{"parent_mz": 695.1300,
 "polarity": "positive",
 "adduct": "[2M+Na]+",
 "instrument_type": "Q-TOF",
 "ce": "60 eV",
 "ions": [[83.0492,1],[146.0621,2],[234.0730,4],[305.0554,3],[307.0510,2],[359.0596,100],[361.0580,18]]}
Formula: C16H17ClN2O2S
Smiles: COCc1ncsc1C(=O)N1CCCc2cc(Cl)cc(C)c21
